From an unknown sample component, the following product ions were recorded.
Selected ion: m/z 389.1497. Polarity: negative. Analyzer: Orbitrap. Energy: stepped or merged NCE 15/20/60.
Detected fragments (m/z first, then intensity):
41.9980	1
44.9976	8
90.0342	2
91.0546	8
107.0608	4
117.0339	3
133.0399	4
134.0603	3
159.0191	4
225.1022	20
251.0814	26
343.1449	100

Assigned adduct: [M+HCOO]-. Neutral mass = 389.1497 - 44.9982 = 344.1515 Da.
Elemental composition C22H20N2O2 (-2.8 ppm, RDBE 14), picked from 31 formulas within 5 ppm.
Fragment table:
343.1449 C22H19N2O2-, loss of formic acid from the adduct (CH2O2)
251.0814 C15H11N2O2-, loss of C8H10O2
225.1022 C14H13N2O-, loss of C9H8O3
107.0608 C6H7N2-, loss of C17H14O4
91.0546 C7H7-, loss of C16H14N2O4
Which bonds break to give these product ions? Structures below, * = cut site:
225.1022 *Nc1cccc(C(=O)Nc2ccc(C)cc2)c1
Conclusion: N-(4-methylphenyl)-3-[(phenylacetyl)amino]benzamide, C22H20N2O2, Cc1ccc(NC(=O)c2cccc(NC(=O)Cc3ccccc3)c2)cc1.
